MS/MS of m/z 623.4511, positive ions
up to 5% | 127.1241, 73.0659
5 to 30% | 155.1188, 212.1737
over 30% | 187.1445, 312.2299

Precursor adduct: [2M+H]+
Neutral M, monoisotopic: 311.2209
Formula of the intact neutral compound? C16H29N3O3
Product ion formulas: 312.2299 C16H30N3O3+; 212.1737 C11H22N3O+; 187.1445 C9H19N2O2+; 155.1188 C8H15N2O+; 127.1241 C7H15N2+
What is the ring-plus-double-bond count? 4
Structure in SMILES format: COC(C)(C)C(=O)N1CCN(C(=O)NC2CCCCC2)CC1
Instrument: Bruker timsTOF Pro 2
Collision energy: 40 eV
CCS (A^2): 262.3
